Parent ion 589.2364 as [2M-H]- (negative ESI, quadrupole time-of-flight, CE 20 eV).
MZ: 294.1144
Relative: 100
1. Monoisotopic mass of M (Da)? 295.1220
2. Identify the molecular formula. C15H18FNO4
